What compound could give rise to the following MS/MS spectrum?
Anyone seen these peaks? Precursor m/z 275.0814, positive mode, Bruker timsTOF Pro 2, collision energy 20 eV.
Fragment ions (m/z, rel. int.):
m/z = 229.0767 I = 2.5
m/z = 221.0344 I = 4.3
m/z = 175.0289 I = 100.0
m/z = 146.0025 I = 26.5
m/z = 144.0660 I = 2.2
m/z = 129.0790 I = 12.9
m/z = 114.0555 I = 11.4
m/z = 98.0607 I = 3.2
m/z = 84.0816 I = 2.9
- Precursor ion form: [M+H]+
- Uncharged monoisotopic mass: 274.0736
- State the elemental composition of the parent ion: C9H15N4O4S+
- Which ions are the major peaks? 221.0344 C5H9N4O4S+; 175.0289 C4H7N4O2S+; 146.0025 C3H4N3O2S+; 114.0555 C5H8NO2+; 98.0607 C5H8NO+
- Which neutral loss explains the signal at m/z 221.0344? C4H6
- Provide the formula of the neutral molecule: C9H14N4O4S
- Structural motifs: carboxylic acid, sulfonamide
- Connectivity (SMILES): Cn1ncc(S(=O)(=O)N(CC(=O)O)CC2CC2)n1
